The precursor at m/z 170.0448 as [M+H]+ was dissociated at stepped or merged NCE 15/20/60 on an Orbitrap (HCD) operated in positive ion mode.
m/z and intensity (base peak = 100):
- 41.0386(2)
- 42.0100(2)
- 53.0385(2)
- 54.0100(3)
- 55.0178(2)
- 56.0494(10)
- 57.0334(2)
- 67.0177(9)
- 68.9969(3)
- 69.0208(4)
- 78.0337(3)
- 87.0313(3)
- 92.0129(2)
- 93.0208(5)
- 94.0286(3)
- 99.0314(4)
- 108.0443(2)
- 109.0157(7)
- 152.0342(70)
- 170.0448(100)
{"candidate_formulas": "C7H7NO4 (+0.1 ppm), C5H9F2NOS (+1.4 ppm)", "formula": "C7H7NO4", "fragments": "152.0342 C7H6NO3+; 109.0157 C5H3NO2+; 93.0208 C5H3NO+; 78.0337 C5H4N+", "rdbe": "5", "smiles": "c1c[nH]c(=O)c(C(=O)O)c1OC"}
